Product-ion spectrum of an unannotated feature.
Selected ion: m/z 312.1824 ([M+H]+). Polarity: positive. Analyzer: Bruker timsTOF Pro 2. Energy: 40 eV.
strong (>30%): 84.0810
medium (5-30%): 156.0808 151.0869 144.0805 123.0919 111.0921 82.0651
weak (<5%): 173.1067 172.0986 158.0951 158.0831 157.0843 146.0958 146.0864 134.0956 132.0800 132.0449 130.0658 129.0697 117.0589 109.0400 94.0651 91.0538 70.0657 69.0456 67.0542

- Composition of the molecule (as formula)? C17H21N5O
- functional_groups: amide, secondary amine, benzene ring, pyrrolidine
- Suggested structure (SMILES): CC1Cc2ccccc2N1C(=O)c1cn(CC2CCCN2)nn1
- Compound: 2-methyl-1-{1-[(pyrrolidin-2-yl)methyl]-1H-1,2,3-triazole-4-carbonyl}-2,3-dihydro-1H-indole
